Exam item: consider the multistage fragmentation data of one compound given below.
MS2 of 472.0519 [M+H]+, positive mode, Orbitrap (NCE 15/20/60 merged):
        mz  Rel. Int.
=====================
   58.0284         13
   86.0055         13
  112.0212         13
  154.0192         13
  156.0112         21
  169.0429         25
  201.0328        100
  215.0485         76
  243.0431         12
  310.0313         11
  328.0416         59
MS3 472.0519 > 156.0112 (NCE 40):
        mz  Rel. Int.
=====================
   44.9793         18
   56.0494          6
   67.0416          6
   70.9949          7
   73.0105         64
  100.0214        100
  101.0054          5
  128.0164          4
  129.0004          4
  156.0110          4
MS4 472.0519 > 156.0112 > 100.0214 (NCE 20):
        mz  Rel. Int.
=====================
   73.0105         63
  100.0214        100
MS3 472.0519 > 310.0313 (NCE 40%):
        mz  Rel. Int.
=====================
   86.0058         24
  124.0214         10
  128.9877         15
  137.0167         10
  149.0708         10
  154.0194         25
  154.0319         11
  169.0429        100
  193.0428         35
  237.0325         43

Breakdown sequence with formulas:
C15H18N7O5S3+ -(C9H12N6O3S2)-> C6H6NO2S+ -(C2O2)-> C4H6NS+
C15H18N7O5S3+ -(C3H6N4O2S)-> C12H12N3O3S2+
Formula	C15H17N7O5S3
Smiles	COC1(NC(=O)CSCC#N)C(=O)N2C(C(=O)O)=C(CSc3nnnn3C)CSC21
Name	cefmetazole
